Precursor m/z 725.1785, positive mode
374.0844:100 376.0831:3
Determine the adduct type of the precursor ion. [2M+Na]+. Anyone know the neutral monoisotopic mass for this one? 351.0941. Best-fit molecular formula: C17H18FNO4S. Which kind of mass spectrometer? Bruker timsTOF Pro 2. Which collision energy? 40 eV. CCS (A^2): 262.6.
